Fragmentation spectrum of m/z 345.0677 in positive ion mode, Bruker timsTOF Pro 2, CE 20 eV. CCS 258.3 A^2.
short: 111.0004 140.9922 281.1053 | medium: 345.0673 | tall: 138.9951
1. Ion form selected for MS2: [M+H]+
2. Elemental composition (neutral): C14H17ClN2O4S
3. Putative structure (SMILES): O=C(c1ccc(Cl)cc1)N1CCN(S(=O)(=O)C2COC2)CC1
